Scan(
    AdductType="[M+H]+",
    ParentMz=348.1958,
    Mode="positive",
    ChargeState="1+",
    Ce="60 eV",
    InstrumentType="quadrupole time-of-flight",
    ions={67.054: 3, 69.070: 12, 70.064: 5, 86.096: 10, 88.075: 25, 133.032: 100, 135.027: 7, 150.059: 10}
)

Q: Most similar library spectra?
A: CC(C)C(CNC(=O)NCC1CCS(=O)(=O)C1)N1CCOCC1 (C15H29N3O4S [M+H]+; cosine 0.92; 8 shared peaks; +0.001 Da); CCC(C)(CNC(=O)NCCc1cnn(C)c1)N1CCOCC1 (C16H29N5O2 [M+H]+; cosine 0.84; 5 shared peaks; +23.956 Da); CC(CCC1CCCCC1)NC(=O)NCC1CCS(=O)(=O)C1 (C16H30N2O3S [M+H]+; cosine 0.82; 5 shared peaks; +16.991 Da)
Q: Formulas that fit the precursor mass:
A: C15H27ClFN5O (-0.8 ppm), C15H29N3O4S (+1.9 ppm), C12H28ClF2N5O2 (-4.1 ppm), C17H30ClNO4 (+6.3 ppm), C11H22F5N7 (+8.2 ppm); 34 CHNOPSFCl formulas within 10 ppm
Q: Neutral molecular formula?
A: C15H29N3O4S
Q: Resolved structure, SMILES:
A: CCC(C)(CNC(=O)NCC1CCS(=O)(=O)C1)N1CCOCC1
